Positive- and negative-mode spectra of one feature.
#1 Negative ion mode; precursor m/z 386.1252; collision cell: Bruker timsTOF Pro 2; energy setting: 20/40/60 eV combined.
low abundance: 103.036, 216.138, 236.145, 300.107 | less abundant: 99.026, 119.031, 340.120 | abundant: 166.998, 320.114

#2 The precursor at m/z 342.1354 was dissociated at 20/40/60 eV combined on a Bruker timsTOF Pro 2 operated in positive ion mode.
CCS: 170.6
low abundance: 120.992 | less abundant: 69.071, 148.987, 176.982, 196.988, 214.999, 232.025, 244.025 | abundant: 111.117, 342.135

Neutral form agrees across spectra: 341.1270 from 386.1252 as [M+HCOO]-; 341.1281 from 342.1354 as [M+H]+.
1. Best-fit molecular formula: C14H22F3NO3S
2. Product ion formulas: from the [M+H]+ precursor, 244.025 C7H9F3NO3S+, 232.025 C6H9F3NO3S+, 214.999 C6H6F3O3S+, 111.117 C8H15+, 69.071 C5H9+
3. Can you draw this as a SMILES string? CC1(C)C(CNC(=O)C2CS(=O)(=O)CC2C(F)(F)F)C1(C)C
